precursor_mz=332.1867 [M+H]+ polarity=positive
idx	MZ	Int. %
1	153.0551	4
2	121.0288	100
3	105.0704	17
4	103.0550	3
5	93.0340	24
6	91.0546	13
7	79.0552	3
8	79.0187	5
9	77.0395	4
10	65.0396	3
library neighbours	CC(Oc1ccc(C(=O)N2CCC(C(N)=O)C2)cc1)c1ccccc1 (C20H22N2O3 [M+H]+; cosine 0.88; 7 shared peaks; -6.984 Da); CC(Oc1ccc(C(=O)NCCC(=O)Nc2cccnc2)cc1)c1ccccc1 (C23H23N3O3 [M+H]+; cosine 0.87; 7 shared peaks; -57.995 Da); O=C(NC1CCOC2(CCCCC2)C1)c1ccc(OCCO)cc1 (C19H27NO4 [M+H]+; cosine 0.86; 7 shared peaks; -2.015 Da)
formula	C19H25NO4
smiles	COC(=O)c1cc(CNC(c2ccccc2)C(C)(C)CO)oc1C
instrument	Bruker timsTOF Pro 2
collision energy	60 eV
ccs	183.6
